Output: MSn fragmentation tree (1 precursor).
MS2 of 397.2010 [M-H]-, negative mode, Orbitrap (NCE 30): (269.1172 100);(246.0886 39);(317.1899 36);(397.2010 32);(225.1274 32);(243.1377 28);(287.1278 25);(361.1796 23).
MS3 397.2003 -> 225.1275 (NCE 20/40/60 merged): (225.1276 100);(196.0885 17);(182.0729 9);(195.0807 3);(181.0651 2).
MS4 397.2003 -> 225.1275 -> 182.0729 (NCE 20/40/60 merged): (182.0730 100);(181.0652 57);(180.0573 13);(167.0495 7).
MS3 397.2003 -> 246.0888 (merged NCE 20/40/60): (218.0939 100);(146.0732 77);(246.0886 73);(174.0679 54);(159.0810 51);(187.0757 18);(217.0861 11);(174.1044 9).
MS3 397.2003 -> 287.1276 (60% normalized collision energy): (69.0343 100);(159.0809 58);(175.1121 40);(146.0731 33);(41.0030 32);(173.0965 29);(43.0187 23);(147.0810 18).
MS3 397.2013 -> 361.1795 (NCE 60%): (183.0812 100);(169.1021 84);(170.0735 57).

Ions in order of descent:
C24H29O5- -(C8H12O4)-> C16H17O- -(C3H7)-> C13H10O-
C24H29O5- -(C10H15O)-> C14H14O4-
C24H29O5- -(C7H10O)-> C17H19O4-
C24H29O5- -(H4O2)-> C24H25O3-
1. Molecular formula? C24H30O5
2. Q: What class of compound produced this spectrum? Fatty alcohols
3. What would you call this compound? beraprost
4. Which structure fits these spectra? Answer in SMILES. CC#CCC(C)C(O)C=CC1C(O)CC2Oc3c(CCCC(=O)O)cccc3C21
